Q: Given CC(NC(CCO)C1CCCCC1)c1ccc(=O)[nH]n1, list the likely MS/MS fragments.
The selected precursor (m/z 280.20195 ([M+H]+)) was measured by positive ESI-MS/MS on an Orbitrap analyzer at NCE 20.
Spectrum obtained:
HIGH (above 30% of base peak): 280.20202 [C15H26N3O2+]; 158.15389 [C9H20NO+]; 123.05525 [C6H7N2O+]; 140.08182 [C6H10N3O+]. MID (5-30%): 81.06986 [C6H9+]; 123.11674 [C9H15+]; 184.16965 [C11H22NO+]. LOW (below 5%): 67.05417 [C5H7+].
